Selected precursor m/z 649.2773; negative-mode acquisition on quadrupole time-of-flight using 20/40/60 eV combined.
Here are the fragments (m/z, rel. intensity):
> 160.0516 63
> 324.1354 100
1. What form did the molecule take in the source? [2M-H]-
2. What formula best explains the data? C18H19N3O3
3. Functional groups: methoxy, benzene ring, pyrimidine
4. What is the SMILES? O(C)c1cc(CCNc2nc3ccccc3c(=O)[nH]2)ccc1OC
